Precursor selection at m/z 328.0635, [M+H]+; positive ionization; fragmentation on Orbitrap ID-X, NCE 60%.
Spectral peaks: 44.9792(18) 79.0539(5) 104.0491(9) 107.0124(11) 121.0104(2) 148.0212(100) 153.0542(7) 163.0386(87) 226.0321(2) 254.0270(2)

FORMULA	C17H13NO4S
SMILES	O=C(OCc1nc2ccccc2s1)c1ccc2c(c1)OCCO2
